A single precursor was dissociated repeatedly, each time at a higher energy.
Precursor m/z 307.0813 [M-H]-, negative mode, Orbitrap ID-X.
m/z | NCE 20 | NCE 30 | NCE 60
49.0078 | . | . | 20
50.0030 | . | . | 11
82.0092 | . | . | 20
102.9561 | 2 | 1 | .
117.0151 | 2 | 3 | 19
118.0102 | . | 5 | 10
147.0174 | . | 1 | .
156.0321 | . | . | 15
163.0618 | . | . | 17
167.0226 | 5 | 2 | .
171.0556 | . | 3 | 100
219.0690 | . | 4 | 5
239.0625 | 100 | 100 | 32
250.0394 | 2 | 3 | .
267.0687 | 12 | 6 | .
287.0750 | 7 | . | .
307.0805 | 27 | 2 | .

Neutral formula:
C11H12F4N4O2
Compound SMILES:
Cc1cc(C(=O)N2N=C(C(F)F)CC2(O)C(F)F)nn1C
